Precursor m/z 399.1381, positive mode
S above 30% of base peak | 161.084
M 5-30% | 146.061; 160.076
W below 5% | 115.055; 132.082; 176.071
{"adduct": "[M+H]+", "formula": "C21H22N2O4S", "groups": "amide, aniline nitrogen, sulfonamide, benzene ring, furan", "smiles": "CC(=O)N1CCCc2ccc(S(=O)(=O)Nc3ccc4oc(C)c(C)c4c3)cc21", "name": "1-acetyl-N-(2,3-dimethyl-1-benzofuran-5-yl)-1,2,3,4-tetrahydroquinoline-7-sulfonamide", "instrument": "Bruker timsTOF Pro 2", "collision_energy": "40 eV", "ccs": "194.7"}
